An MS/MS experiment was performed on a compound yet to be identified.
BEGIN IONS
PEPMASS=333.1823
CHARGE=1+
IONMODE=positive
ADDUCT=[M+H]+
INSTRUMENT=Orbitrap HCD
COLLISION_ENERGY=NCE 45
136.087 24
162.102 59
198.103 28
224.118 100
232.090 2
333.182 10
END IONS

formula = C19H20N6
groups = benzene ring; piperazine; pyrimidine
smiles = Cc1nccc(N2CCN(c3cc(-c4ccccc4)ncn3)CC2)n1
